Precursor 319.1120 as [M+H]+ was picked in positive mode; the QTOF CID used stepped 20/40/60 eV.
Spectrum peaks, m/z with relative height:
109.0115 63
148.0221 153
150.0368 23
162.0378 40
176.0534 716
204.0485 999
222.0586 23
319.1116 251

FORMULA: C16H18N2O3S
GROUPS: carboxylic acid; amide; benzene ring; pyrrolidine; thiazole
SMILES: O=C(O)C1CCCN1C(=O)CCCc1nc2ccccc2s1
